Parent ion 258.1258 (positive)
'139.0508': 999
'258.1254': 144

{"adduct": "[M+H]+", "formula": "C11H16FN3O3", "groups": "amide; methoxy; morpholine; pyrazole", "smiles": "c1(C(=O)N2CCOC(CF)C2)cc(OC)n(C)n1", "instrument": "Bruker timsTOF Pro 2", "collision_energy": "20 eV", "ccs": "153.9"}
